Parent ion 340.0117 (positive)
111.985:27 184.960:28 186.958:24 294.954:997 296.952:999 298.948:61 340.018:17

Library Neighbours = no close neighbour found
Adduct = [M+H]+
Formula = C13H14BrN3OS
Fragments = 294.954 C11H8BrN2OS+
Smiles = CN(C)Cc1ccc(NC(=O)c2cscn2)cc1Br
Name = N-{3-bromo-4-[(dimethylamino)methyl]phenyl}-1,3-thiazole-4-carboxamide
Instrument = Bruker timsTOF Pro 2
Collision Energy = 20 eV
Ccs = 171.5
